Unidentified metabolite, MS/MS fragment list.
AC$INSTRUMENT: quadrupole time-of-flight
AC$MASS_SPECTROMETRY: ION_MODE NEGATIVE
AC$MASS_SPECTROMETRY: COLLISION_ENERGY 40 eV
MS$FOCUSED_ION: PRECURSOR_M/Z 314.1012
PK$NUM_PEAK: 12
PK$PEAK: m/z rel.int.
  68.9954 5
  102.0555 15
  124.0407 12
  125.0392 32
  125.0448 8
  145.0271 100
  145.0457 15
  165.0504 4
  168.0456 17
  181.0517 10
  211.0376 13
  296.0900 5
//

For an [M-H]- ion, the uncharged species has mass 314.1012 + 1.0073 = 315.1085 Da.
Taking C15H16F3NO3 from the 47 candidates at 10 ppm (+0.8 ppm error, RDBE 7).
So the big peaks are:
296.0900 C15H13F3NO2-, loss of water (H2O)
211.0376 C11H6F3O-, loss of C4H9NO2
165.0504 C10H7F2-, loss of C5H8FNO3
145.0457 C10H6F-, loss of C5H9F2NO3
145.0271 C7H4F3-, loss of C8H11NO3
125.0392 C10H5-, loss of C5H10F3NO3
124.0407 C6H6NO2-, loss of C9H9F3O
102.0555 C4H8NO2-, loss of C11H7F3O
68.9954 CF3-, loss of C14H15NO3
Matched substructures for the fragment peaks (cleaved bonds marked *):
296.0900 *C(=O)CCCNC(=O)C1CC1c1ccccc1C(F)(F)F
211.0376 *C(=O)C1CC1c1ccccc1C(F)(F)F
145.0271 *c1ccccc1C(F)(F)F
102.0555 *NCCCC(=O)O
Conclusion: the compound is O=C(O)CCCNC(=O)C1CC1c1ccccc1C(F)(F)F, formula C15H16F3NO3.
Stereo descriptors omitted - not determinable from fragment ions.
